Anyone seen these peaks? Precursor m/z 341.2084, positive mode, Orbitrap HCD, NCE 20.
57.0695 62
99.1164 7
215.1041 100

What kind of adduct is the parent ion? [M+H]+
Computed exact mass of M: 340.2012
What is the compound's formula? C18H24N6O
What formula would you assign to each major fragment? 215.1041 C10H11N6+; 99.1164 C7H15+; 57.0695 C4H9+
Anything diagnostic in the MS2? 57.0695 = butyl cation
In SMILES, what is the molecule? c1c(C)nc(-n2ncc(C#N)c2NC(=O)C(CCC)CCC)nc1C
